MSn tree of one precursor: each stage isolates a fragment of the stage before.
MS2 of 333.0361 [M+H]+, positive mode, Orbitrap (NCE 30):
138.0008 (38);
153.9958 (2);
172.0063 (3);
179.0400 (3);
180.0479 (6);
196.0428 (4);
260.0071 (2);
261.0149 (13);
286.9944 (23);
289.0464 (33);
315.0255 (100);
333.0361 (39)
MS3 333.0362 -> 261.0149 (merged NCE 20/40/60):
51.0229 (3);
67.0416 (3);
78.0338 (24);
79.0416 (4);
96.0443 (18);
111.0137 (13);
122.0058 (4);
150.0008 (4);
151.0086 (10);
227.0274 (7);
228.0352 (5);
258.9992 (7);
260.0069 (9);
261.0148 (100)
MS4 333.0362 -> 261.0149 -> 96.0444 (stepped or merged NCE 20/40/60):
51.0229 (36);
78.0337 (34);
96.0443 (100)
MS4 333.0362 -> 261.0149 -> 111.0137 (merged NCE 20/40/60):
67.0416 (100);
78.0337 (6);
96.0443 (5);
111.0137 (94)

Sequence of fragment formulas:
C15H13N2O3S2+ -(C3H4O2)-> C12H9N2OS2+ -(C7H3NS2)-> C5H6NO+
C15H13N2O3S2+ -(C3H4O2)-> C12H9N2OS2+ -(C7H4NOS)-> C5H5NS+
{"formula": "C15H12N2O3S2", "smiles": "CCOc1ccc2nc(Sc3ncccc3C(=O)O)sc2c1"}
